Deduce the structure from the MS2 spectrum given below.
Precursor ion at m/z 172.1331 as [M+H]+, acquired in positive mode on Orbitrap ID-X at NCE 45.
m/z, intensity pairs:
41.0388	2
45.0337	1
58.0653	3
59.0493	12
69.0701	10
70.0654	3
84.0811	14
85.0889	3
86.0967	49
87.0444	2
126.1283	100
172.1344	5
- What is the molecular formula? C9H17NO2
- SMILES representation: C(=O)(O)C(C)(C)N1CCCCC1
